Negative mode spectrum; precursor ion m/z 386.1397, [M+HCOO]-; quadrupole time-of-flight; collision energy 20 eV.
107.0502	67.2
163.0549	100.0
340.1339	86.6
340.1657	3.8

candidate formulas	C15H23N3O4S (+1.7 ppm), C13H28NO5PS (-3.2 ppm), C15H23F4NOS (-6.3 ppm); 52 CHNOPSFCl formulas within 10 ppm
formula	C15H23N3O4S
neutral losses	CH2O2 (formic acid from the adduct) to 340.1339
smiles	Cc1ccc(OCCNC(=O)N2CCN(S(C)(=O)=O)CC2)cc1
name	4-methanesulfonyl-N-[2-(4-methylphenoxy)ethyl]piperazine-1-carboxamide
